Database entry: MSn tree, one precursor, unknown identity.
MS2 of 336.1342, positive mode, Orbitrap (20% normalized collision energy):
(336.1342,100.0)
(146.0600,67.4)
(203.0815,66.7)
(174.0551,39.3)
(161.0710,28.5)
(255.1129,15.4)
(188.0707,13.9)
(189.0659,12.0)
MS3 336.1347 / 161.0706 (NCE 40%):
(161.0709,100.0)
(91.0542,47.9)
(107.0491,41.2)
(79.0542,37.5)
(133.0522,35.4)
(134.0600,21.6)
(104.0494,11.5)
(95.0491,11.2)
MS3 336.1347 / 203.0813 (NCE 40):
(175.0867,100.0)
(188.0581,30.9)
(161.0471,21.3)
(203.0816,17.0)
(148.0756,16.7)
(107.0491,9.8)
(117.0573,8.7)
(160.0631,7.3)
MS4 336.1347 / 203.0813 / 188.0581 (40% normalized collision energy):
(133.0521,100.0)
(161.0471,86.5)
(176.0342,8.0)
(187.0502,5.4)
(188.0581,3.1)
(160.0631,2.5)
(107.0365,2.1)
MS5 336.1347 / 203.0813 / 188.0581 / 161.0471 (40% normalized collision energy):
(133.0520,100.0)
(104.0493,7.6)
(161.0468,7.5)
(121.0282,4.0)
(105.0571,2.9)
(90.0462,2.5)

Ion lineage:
C19H18N3O3+, minus C10H9NO2 gives C9H9N2O+
C19H18N3O3+, minus C8H7NO gives C11H11N2O2+, minus CH3 gives C10H8N2O2+, minus CHN gives C9H7NO2+
Adduct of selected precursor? [M+H]+. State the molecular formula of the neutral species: C19H17N3O3. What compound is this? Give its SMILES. COc1ccccc1-c1cc(CNc2nc3cc(C)ccc3o2)on1.
